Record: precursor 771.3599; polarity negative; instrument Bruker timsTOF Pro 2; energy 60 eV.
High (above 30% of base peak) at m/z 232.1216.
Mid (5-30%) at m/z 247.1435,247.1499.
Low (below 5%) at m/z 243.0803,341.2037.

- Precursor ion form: [2M-H]-
- Mass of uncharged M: 386.1842
- What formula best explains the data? C21H26N2O5
- Calculated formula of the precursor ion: C42H51N4O10-
- Assign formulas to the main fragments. 247.1435 C14H19N2O2-
- Resolved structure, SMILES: COc1ccc(NC(=O)C2(C(=O)O)CC=CC2)cc1NC(=O)C1CCCCC1
